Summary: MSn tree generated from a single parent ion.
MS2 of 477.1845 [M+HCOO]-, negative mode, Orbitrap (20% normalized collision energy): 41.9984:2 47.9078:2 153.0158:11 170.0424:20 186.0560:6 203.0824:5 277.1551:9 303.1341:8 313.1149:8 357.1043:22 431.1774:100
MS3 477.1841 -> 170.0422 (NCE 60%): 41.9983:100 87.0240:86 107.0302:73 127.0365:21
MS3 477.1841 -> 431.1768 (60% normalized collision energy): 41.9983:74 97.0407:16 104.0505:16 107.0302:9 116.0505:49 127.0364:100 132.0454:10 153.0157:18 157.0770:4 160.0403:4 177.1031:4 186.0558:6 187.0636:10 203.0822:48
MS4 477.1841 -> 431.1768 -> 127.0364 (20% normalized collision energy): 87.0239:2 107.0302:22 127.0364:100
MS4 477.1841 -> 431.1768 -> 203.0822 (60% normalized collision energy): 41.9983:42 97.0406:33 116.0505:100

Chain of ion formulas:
C24H27F2N2O6- -(C16H21NO5)-> C8H6F2NO-
C24H27F2N2O6- -(CH2O2)-> C23H25F2N2O4- -(C16H20N2O4)-> C7H5F2-
C24H27F2N2O6- -(CH2O2)-> C23H25F2N2O4- -(C12H14F2O2)-> C11H11N2O2-
Write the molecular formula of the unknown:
C23H26F2N2O4
Predicted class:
Organic acids and derivatives > Carboxylic acids and derivatives > Amino acids, peptides, and analogues
What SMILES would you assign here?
CC(NC(=O)Cc1cc(F)cc(F)c1)C(=O)NC(C(=O)OC(C)(C)C)c1ccccc1
Proposed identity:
dapt
